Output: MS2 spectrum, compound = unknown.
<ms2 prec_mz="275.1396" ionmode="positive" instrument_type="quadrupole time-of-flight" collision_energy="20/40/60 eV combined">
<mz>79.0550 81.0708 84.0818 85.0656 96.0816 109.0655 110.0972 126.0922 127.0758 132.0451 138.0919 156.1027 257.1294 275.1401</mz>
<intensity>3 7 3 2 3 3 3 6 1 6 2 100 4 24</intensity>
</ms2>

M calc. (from [M+H]+): 275.1396 - 1.0073 = 274.1323 Da
Within 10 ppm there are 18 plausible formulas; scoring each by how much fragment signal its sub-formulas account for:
C8H18N8OS -0.4 ppm, 95%
C12H19FN2O4 -2.0 ppm, 96%
C15H18N2O3 +2.1 ppm, 100%
C9H19N6O2P +5.9 ppm, 96%
C8H15FN8O2 +7.7 ppm, 96%
Fragment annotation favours C15H18N2O3, with a +2.1 ppm error and RDBE of 8.
Working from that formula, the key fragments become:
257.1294 C15H17N2O2+, loss of water (H2O)
156.1027 C8H14NO2+, loss of C7H5NO
132.0451 C8H6NO+, loss of C7H13NO2
126.0922 C7H12NO+, loss of C8H7NO2
96.0816 C6H10N+, loss of C9H9NO3
81.0708 C6H9+, loss of C9H10N2O3
This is 3-[(2R)-1-[(1,3-benzoxazol-2-yl)methyl]pyrrolidin-2-yl]propanoic acid (C15H18N2O3): O=C(O)CCC1CCCN1Cc1nc2ccccc2o1
